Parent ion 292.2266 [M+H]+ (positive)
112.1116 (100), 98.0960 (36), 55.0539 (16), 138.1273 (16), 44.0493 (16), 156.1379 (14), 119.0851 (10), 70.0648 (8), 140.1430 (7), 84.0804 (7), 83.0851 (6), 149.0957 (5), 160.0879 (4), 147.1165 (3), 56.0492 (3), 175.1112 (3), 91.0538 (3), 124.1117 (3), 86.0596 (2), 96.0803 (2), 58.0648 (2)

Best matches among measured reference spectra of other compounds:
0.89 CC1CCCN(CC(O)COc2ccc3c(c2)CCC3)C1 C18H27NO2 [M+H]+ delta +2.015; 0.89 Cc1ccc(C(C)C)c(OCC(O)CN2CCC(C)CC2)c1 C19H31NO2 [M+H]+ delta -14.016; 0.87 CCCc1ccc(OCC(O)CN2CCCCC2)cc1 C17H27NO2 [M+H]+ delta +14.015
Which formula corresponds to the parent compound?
C18H29NO2
Can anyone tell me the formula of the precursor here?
C18H30NO2+
Peaks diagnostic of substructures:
84.0804 = tetrahydropyridinium (piperidine type)
What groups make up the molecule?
alcohol; tertiary amine; benzene ring; piperidine
Resolved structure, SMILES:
Cc1cc(C)c(C)c(OCC(O)CN2CCCCC2C)c1
MS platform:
Orbitrap ID-X
Energy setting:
NCE 60%
